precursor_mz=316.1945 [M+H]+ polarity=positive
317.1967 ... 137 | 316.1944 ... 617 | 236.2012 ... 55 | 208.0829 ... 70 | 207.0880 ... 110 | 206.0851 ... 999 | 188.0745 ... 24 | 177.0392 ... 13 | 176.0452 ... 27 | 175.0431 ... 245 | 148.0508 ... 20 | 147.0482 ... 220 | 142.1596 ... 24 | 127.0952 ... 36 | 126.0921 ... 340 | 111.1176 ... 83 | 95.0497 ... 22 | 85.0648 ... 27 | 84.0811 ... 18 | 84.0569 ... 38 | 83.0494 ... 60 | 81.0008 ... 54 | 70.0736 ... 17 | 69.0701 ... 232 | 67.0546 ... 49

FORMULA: C16H29NO3S
PRECURSOR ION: C16H30NO3S+
SMILES: CN(C(=O)CC1(CS(C)(=O)=O)CC1)C1CCCCCCC1
NAME: N-cyclooctyl-2-[1-(methanesulfonylmethyl)cyclopropyl]-N-methylacetamide
INSTRUMENT: Bruker timsTOF Pro 2
COLLISION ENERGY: 20/40/60 eV combined
CCS: 174.8
